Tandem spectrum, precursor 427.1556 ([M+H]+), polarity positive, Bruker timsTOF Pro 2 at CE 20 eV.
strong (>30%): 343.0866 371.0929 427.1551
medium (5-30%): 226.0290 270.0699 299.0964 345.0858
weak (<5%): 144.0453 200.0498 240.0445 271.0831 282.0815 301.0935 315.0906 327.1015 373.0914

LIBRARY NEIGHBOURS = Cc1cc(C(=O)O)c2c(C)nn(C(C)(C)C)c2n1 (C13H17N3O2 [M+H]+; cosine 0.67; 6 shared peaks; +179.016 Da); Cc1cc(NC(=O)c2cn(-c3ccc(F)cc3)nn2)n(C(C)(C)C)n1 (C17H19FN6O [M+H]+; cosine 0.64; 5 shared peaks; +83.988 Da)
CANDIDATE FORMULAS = C20H22N6O3S (+2.1 ppm), C19H21F3N4O4 (-7.4 ppm), C15H20ClFN10O2 (+9.4 ppm); 212 CHNOPSFCl formulas within 10 ppm
FORMULA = C20H22N6O3S
FRAGMENTS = 371.0929 C16H15N6O3S+; 327.1015 C15H15N6OS+
SMILES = CC(C)(C)OC(=O)N1CCc2nc(NC(=O)c3cn(-c4ccccc4)nn3)sc2C1
NAME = tert-butyl 2-(1-phenyl-1H-1,2,3-triazole-4-amido)-4H,5H,6H,7H-[1,3]thiazolo[5,4-c]pyridine-5-carboxylate
